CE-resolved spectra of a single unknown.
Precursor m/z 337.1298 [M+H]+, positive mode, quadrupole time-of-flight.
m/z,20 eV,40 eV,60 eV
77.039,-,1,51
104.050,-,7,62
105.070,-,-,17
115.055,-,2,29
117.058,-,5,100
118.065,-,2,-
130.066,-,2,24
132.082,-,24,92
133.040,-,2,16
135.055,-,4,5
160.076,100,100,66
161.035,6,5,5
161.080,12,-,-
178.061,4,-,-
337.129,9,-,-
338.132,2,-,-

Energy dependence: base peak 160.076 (C10H10NO+) at low CE -> 117.058 (C8H7N+) at high CE.
Dominant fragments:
160.076 C10H10NO+; 133.040 C7H5N2O+; 132.082 C9H10N+; 130.066 C9H8N+; 117.058 C8H7N+; 115.055 C9H7+; 104.050 C7H6N+; 77.039 C6H5+
Best-fit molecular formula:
C18H16N4O3
Connectivity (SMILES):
O=C(NC1CC(=O)N(c2ccccc2)C1)c1ccc2[nH]c(=O)[nH]c2c1
